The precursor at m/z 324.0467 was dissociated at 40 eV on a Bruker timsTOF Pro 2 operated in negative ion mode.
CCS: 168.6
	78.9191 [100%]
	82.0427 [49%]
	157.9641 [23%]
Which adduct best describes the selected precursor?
[M-H]-
Elemental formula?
C12H16BrN5O
Structure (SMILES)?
CCn1cnnc1CCNC(=O)c1cc(Br)cn1C
